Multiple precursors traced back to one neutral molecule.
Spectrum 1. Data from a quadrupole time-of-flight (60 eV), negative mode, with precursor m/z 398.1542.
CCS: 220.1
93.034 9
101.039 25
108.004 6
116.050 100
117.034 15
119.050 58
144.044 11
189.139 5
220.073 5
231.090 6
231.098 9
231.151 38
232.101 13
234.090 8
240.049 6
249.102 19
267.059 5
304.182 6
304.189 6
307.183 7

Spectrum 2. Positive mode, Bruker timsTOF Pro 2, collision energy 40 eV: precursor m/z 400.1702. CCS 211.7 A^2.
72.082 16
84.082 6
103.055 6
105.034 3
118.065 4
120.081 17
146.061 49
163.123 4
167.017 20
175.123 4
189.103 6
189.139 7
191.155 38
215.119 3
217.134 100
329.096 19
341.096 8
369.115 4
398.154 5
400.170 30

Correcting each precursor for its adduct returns 399.1615 from 398.1542 as [M-H]-, 399.1629 from 400.1702 as [M+H]+.
- Elemental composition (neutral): C21H25N3O3S
- Annotate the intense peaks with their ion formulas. from the [M+H]+ precursor, 329.096 C17H17N2O3S+, 217.134 C13H17N2O+, 191.155 C12H19N2+, 167.017 C8H7O2S+, 146.061 C9H8NO+
- Structure, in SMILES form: CCN1CCN(c2ccc(C(=O)NC3CS(=O)(=O)c4ccccc43)cc2)CC1
